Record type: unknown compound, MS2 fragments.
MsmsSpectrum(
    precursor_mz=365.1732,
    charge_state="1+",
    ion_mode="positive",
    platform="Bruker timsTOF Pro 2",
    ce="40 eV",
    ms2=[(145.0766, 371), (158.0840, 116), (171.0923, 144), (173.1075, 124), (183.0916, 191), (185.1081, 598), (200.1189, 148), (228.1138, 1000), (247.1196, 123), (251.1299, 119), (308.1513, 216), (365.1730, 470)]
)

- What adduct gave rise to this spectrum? [M+H]+
- Molecular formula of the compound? C19H20N6O2
- Which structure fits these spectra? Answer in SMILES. Cn1c(N2CCCC(c3nc4ccccc4[nH]3)C2)c(C#N)c(=O)n(C)c1=O
